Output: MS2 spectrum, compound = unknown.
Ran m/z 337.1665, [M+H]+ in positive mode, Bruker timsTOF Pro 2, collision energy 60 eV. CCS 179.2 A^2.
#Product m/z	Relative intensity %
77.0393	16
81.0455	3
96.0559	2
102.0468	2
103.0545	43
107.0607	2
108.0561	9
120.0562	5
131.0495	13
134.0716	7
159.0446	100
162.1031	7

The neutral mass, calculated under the [M+H]+ assumption, is 337.1665 - 1.0073 = 336.1592 Da.
Only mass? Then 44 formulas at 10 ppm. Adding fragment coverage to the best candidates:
C12H20N10S -0.3 ppm, 100%
C19H20N4O2 +1.8 ppm, 100%
C14H21ClN8 +4.3 ppm, 100%
No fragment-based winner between C19H20N4O2 and C12H20N10S; C19H20N4O2 is assigned (+1.8 ppm, RDBE 12).
Annotated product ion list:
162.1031 C9H12N3+, loss of C10H9NO2
159.0446 C10H7O2+, loss of C9H14N4
134.0716 C7H8N3+, loss of C12H13NO2
131.0495 C9H7O+, loss of C10H14N4O
108.0561 C5H6N3+, loss of C14H15NO2
103.0545 C8H7+, loss of C11H14N4O2
77.0393 C6H5+, loss of C13H16N4O2; phenyl
Proposed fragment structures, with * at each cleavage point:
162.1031 *C1CCCN(c2cccnn2)C1
159.0446 *C(=O)c1c(C)oc2ccccc12
131.0495 *c1c(C)oc2ccccc12
Structure: Cc1oc2ccccc2c1C(=O)NC1CCCN(c2cccnn2)C1 (C19H20N4O2).
